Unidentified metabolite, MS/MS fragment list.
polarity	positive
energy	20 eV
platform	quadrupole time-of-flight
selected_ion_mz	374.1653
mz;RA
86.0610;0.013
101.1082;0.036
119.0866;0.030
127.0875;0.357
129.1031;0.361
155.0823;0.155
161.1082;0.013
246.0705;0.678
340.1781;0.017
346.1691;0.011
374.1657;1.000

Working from [M+H]+: M = 374.1653 - 1.0073 = 373.1580 Da.
Formula: C18H23N5O2S, +2.1 ppm, RDBE 10 (one of 74 candidates at 10 ppm).
Taking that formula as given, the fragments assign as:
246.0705 C12H12N3OS+, loss of C6H12N2O
155.0823 C7H11N2O2+, loss of C11H13N3S
129.1031 C6H13N2O+, loss of C12H11N3OS
127.0875 C6H11N2O+, loss of C12H13N3OS
101.1082 C5H13N2+, loss of C13H11N3O2S
Substructure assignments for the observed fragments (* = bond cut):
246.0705 *C(=O)Nc1nnc(C(C)(C)c2ccccc2)s1
155.0823 *C(=O)N1CCN(C)C(=O)C1C
129.1031 *N1CCN(C)C(=O)C1C
127.0875 *N1CCN(C)C(=O)C1C
Match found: C18H23N5O2S / CC1C(=O)N(C)CCN1C(=O)Nc1nnc(C(C)(C)c2ccccc2)s1
